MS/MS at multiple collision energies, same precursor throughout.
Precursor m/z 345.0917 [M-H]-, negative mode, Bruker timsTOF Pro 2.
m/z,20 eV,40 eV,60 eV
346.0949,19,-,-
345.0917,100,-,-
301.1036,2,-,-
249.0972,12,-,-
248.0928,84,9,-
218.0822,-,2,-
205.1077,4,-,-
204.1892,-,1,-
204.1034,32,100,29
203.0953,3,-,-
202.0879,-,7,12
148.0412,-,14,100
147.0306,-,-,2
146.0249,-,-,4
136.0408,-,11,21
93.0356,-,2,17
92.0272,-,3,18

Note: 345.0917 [C17H17N2O4S-] is the top peak at low CE, replaced by 148.0412 [C8H6NO2-] once the energy is high.
Formula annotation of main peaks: 248.0928 C13H14NO4-; 204.1034 C12H14NO2-; 202.0879 C12H12NO2-; 148.0412 C8H6NO2-; 136.0408 C7H6NO2-; 93.0356 C6H5O-; 92.0272 C6H4O-. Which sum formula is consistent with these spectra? C17H18N2O4S. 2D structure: CC1(C(=O)O)CCN(C(=O)c2cccc(OCc3cscn3)c2)C1.
